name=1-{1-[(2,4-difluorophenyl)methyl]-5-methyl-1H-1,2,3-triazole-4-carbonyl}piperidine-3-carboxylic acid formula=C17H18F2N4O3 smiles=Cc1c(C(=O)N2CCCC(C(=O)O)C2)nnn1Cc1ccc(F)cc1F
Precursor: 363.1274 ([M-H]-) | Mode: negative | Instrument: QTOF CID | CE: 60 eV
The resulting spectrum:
# dominant
93.0152	140.0512	113.0211 [C6H3F2-]
# intermediate
160.0565	134.0418	73.0088 [C6H-]	158.0417	187.0540
# minor
133.0460	186.0488	128.0715 [C6H10NO2-]	178.0471	109.0400 [C5H5N2O-]	151.0618 [C6H7N4O-]	148.0565
Collision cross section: 178.5
